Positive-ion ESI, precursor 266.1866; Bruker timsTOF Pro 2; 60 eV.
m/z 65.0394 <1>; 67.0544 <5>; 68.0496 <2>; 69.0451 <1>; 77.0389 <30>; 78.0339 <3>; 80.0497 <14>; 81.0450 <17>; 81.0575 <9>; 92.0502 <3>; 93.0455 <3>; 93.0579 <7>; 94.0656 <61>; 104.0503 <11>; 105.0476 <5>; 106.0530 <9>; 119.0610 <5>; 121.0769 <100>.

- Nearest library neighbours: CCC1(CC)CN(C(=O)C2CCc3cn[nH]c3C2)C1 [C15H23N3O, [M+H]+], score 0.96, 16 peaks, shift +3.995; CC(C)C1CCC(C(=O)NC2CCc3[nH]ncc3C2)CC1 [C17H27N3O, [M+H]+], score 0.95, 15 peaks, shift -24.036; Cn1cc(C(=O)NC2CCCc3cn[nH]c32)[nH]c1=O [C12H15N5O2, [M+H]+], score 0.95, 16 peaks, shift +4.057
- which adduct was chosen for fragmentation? [M+H]+
- What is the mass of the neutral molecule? 265.1790
- Determine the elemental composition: C14H23N3O2
- How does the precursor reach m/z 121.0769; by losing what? C7H15NO2
- Give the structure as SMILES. c12nn(C(C)C)cc1CCCC2NC(=O)COCC
